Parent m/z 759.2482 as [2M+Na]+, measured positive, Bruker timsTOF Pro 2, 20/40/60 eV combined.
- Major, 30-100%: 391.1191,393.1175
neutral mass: 368.1292
formula: C21H21ClN2O2
precursor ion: C42H42Cl2N4NaO4+
